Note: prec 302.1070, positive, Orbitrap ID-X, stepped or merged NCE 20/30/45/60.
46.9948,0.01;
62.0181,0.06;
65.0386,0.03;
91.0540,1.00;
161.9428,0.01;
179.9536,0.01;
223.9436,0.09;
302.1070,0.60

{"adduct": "[M+H]+", "neutral_mass": "301.0997", "formula": "C14H15N5OS", "fragments": "91.0540 C7H7+, 62.0181 C2H6S+", "smiles": "Nc1ncn(Cc2ccccc2)c2nc(SCCO)nc1-2"}
